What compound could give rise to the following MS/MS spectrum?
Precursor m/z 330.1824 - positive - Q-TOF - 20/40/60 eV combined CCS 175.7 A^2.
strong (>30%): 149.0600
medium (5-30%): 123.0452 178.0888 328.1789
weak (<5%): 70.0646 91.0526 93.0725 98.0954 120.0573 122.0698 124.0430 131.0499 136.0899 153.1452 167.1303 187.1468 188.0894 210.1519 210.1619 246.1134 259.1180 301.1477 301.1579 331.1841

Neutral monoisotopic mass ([M+H]+): 330.1824 - 1.0073 = 329.1751 Da
Accurate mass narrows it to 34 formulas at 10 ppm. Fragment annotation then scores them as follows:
C18H23N3O3 +3.6 ppm, 88%
C12H24N7O2P +6.7 ppm, 87%
C11H20FN9O2 +8.3 ppm, 87%
Record: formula C18H23N3O3; mass accuracy +3.6 ppm; RDBE 9; chosen by fragment support.
What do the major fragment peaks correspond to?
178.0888 C10H12NO2+, loss of C8H12N2O
149.0600 C9H9O2+, loss of C9H15N3O
123.0452 C7H7O2+, loss of C11H17N3O
93.0725 C7H9+, loss of C11H15N3O3
Structural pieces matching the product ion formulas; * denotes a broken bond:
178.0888 *CNCc1ccc2c(c1)OCCO2
149.0600 *Cc1ccc2c(c1)OCCO2
Everything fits C(NCc1ccc2c(c1)OCCO2)C1CCOC1c1cnn(C)c1, a C18H23N3O3 molecule.
